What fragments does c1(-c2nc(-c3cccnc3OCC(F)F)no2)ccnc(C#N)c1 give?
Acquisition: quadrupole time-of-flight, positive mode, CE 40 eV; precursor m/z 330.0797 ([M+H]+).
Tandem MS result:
major (over 30%): 103.030	131.024 | moderate (5 to 30%): 76.019	181.042 | minor (up to 5%): 136.027	162.030
